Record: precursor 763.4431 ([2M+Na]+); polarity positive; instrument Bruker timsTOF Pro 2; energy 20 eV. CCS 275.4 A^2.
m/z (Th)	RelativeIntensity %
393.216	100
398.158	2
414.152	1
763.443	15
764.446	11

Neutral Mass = 370.2256
Formula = C22H30N2O3
Fragments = 393.216 C22H30N2NaO3+
